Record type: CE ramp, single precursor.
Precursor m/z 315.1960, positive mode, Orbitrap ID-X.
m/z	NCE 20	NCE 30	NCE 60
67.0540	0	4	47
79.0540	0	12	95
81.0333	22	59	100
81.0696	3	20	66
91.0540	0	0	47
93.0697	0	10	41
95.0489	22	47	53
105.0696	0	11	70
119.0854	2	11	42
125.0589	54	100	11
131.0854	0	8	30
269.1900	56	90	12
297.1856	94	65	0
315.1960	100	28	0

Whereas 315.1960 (C20H27O3+) is the most intense fragment under gentle conditions, 81.0333 (C5H5O+) prevails under harsh ones.
Ionization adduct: [M+H-H2O]+
Interpreted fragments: 297.1856 C20H25O2+; 269.1900 C19H25O+; 131.0854 C10H11+; 125.0589 C7H9O2+; 119.0854 C9H11+; 105.0696 C8H9+; 95.0489 C6H7O+; 93.0697 C7H9+
Best-fit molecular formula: C20H28O4
Which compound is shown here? 5-[2-(FURAN-3-YL)ETHYL]-8-HYDROXY-5,6,8A-TRIMETHYL-3,4,4A,6,7,8-HEXAHYDRONAPHTHALENE-1-CARBOXYLIC ACID
Putative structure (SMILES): CC1CC(O)C2(C)C(C(=O)O)=CCCC2C1(C)CCc1ccoc1
